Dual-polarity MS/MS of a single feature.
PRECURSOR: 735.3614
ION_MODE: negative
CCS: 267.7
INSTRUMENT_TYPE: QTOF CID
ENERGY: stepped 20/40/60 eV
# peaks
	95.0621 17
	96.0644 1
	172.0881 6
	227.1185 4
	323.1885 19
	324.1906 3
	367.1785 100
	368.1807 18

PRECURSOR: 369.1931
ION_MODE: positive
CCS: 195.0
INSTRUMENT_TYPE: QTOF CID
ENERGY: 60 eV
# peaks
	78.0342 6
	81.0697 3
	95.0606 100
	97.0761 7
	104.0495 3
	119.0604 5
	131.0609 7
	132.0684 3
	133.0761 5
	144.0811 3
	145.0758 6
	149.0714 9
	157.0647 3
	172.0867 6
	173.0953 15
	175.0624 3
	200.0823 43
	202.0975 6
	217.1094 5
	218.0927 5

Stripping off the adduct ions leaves 368.1843 from 735.3614 as [2M-H]-; 368.1858 from 369.1931 as [M+H]+.
Q: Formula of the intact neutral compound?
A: C20H24N4O3
Q: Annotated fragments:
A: from the [2M-H]- precursor, 367.1785 C20H23N4O3-; 323.1885 C19H23N4O-; 227.1185 C14H15N2O-; 172.0881 C10H10N3-; 95.0621 C5H7N2-
Q: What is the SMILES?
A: Cc1cc(C)n(-c2ccc(C(=O)N3C(C(=O)O)CC4CCCCC43)cn2)n1
Q: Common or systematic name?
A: 1-[6-(3,5-dimethyl-1H-pyrazol-1-yl)pyridine-3-carbonyl]-octahydro-1H-indole-2-carboxylic acid
